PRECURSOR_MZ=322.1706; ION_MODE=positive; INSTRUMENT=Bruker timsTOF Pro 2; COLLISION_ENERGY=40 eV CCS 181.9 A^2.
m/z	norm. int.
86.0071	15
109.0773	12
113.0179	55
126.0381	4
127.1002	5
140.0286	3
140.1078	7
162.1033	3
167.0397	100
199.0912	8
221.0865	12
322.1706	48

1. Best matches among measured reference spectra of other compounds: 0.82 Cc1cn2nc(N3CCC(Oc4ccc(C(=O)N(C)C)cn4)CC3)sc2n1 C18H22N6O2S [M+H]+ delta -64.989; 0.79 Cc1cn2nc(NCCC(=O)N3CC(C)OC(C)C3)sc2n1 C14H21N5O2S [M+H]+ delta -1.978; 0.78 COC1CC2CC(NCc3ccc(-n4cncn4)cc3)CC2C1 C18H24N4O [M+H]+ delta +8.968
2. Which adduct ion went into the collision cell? [M+H]+
3. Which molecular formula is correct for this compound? C15H23N5OS
4. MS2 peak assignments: 221.0865 C10H13N4S+; 167.0397 C6H7N4S+; 109.0773 C6H9N2+
5. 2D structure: Cc1cn2nc(N3CCC(N4CCOC(C)C4)CC3)sc2n1
